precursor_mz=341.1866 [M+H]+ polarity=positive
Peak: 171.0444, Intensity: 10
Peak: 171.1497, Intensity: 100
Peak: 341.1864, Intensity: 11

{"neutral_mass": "340.1787", "formula": "C20H24N2O3", "fragments": "171.1497 C9H19N2O+, 171.0444 C11H7O2+", "smiles": "O=C(c1ccc2ccccc2c1O)N1CCN(C2CCOCC2)CC1", "instrument": "Bruker timsTOF Pro 2", "collision_energy": "20 eV", "ccs": "187.8"}
